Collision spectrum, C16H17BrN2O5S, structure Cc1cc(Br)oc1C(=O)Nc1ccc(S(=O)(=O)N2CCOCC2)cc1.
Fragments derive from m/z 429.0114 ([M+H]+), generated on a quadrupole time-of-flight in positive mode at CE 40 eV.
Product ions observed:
277.982 / 100 (C12H9BrNO2+);
251.980 / 3;
249.988 / 4 (C11H9BrNO+);
199.064 / 31;
186.940 / 74 (C6H4BrO2+);
171.070 / 19;
170.060 / 3 (C11H8NO+);
146.945 / 5 (C4H4BrO+);
143.073 / 9;
93.034 / 8 (C6H5O+);
86.061 / 16 (C4H8NO+);
65.038 / 8 (C5H5+)
CCS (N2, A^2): 196.0
